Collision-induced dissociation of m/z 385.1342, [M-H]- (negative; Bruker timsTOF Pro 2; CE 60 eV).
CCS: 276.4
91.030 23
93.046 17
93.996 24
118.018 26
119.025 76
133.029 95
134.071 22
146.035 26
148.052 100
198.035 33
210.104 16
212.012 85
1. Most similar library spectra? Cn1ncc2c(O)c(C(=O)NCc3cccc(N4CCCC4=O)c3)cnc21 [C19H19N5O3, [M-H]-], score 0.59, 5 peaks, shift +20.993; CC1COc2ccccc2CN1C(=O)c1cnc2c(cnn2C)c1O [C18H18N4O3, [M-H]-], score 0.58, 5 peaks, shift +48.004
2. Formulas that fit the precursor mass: C19H22N4O3S (+0.6 ppm), C18H25Cl2FN4 (-6.6 ppm), C14H26ClF2N4O2P (-9.1 ppm); 120 CHNOPSFCl formulas within 10 ppm
3. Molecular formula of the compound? C19H22N4O3S
4. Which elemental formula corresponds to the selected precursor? C19H21N4O3S-
5. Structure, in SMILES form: CNS(=O)(=O)c1ccc(NC(=O)N2CC3(CCC3)C2c2ccccc2)nc1
